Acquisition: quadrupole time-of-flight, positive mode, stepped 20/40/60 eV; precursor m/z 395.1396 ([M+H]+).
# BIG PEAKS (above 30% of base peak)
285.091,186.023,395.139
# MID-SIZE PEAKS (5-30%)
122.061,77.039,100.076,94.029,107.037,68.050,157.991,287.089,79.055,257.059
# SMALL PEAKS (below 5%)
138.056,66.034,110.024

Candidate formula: C17H22N4O5S. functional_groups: methoxy; sulfonamide; pyridine; pyrrolidine. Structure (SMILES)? C1(OC)CC(c2nc(C3CC3)no2)N(S(=O)(=O)c2ccc(OCC)nc2)C1. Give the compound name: 5-{[(2R,4S)-2-(3-cyclopropyl-1,2,4-oxadiazol-5-yl)-4-methoxypyrrolidin-1-yl]sulfonyl}-2-ethoxypyridine.
